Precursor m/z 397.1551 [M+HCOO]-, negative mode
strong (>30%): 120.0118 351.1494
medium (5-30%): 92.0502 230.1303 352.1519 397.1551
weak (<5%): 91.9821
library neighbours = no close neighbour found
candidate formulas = C16H24N4O3S (0.0 ppm), C14H26FN2O5P (+1.6 ppm), C21H21FN2O2 (-5.1 ppm), C12H23F2N6O2P (-5.5 ppm), C19H26FO3P (-9.8 ppm); 59 CHNOPSFCl formulas within 10 ppm
formula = C16H24N4O3S
fragments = 351.1494 C16H23N4O3S-; 230.1303 C13H16N3O-; 120.0118 C3H6NO2S-; 92.0502 C6H6N-; 91.9821 CH2NO2S-
neutral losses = CH2O2 (formic acid from the adduct) to 351.1494
smiles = O=C(NCCc1ccncc1)N1CCCC(N2CCCS2(=O)=O)C1
instrument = Bruker timsTOF Pro 2
collision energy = stepped 20/40/60 eV
ccs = 191.1
